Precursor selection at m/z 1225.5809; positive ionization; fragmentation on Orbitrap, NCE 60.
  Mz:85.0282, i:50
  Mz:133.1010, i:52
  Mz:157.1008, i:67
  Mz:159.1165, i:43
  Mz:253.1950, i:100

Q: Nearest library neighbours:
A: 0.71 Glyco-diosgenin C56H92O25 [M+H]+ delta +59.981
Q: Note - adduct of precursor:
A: [M+H]+
Q: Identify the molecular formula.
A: C57H92O28
Q: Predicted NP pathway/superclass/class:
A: Terpenoids; Steroids; Furostane steroids
Q: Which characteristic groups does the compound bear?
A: alcohol; glycoside; steroid-type tetracycle
Q: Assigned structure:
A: C1(CO)OC(OC2C(O)C(CO)OC(OC3C(OC4CCC5(C)C(=CCC6C5CCC5(C)C6CC6OC7(CCC(C)(COC8OC(CO)C(O)C(O)C8O)O7)C(C)C65)C4)OC(CO)C(OC4OC(C)C(O)C(O)C4O)C3O)C2O)C(O)C(O)C1O
Q: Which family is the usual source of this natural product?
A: Poaceae
